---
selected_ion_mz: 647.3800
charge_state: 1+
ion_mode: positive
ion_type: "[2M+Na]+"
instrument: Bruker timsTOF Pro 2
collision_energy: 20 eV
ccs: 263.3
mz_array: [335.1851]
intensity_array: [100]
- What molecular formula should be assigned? C18H24N4O
- Determine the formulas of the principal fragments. 335.1851 C18H24N4NaO+
